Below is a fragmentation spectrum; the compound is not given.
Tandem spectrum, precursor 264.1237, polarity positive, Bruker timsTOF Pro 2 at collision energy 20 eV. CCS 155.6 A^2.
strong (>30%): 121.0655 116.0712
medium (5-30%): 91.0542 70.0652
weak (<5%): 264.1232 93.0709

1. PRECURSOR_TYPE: [M+H]+
2. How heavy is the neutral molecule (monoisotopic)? 263.1158
3. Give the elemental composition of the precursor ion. C14H18NO4+
4. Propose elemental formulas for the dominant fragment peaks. 121.0655 C8H9O+; 116.0712 C5H10NO2+; 91.0542 C7H7+; 70.0652 C4H8N+
5. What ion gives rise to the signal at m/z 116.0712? C5H10NO2+
6. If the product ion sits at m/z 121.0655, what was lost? C6H9NO3
7. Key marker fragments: 91.0542 = benzyl/tropylium
8. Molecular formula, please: C14H17NO4
9. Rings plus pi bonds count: 7
10. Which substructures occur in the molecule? carboxylic acid; amide; methoxy; benzene ring
11. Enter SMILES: COc1ccccc1CC(=O)N(CC(=O)O)C1CC1
12. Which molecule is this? 2-[N-cyclopropyl-2-(2-methoxyphenyl)acetamido]acetic acid
